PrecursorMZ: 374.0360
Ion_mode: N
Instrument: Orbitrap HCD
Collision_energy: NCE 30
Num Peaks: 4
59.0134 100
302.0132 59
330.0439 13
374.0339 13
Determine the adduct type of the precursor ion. [M-H]-. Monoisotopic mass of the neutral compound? 375.0429. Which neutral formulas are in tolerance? C19H15Cl2NO3 (+1.0 ppm), C16H16Cl2FNO4 (-2.0 ppm), C13H16Cl2N5O2P (+3.8 ppm); 81 CHNOPSFCl formulas within 5 ppm. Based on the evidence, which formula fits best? C19H15Cl2NO3. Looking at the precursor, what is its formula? C19H14Cl2NO3-. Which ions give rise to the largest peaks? 302.0132 C16H10Cl2NO-, 59.0134 C2H3O2-. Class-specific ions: 59.0134 = acetate or sugar cross-ring ion. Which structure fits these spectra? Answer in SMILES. o1c(CCCC(=O)O)nc(-c2ccc(Cl)c(Cl)c2)c1-c1ccccc1.
